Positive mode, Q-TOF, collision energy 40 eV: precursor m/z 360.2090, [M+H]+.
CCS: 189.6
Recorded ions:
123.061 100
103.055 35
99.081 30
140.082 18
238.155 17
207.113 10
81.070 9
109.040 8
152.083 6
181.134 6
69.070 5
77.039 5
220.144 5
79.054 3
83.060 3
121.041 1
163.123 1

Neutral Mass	359.2009
Formula	C20H26FN3O2
Rdbe	9
Groups	amide; benzene ring; pyrazole; aryl fluoride
Smiles	Cc1c(C(=O)N(C)C(C)c2ccccc2F)cnn1CC1CCOCC1
